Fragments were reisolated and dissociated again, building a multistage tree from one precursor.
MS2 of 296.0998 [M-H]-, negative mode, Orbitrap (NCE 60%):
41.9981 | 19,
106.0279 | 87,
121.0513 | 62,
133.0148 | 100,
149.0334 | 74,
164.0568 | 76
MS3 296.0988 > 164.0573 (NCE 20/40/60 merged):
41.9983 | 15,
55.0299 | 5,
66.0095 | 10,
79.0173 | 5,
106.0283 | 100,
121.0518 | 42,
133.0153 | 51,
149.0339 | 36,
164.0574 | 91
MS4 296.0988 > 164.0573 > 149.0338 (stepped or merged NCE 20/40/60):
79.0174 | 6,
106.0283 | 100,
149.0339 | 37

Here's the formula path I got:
C11H14N5O5- -(C5H8O4)-> C6H6N5O- -(CH3)-> C5H3N5O-
Formula: C11H15N5O5
Class: Nucleosides, nucleotides, and analogues / Purine nucleosides
Smiles: CNc1nc(=O)c2ncn(C3OC(CO)C(O)C3O)c2[nH]1
Name: N2-methyl-guanosine
